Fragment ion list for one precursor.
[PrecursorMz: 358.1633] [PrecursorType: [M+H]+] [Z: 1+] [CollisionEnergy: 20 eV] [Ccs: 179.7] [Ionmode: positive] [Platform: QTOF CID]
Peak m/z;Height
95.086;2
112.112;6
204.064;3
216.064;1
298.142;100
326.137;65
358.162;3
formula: C18H22F3NO3
smiles: COC(=O)C1(CNC(=O)Cc2ccc(C(F)(F)F)cc2)CCCCC1
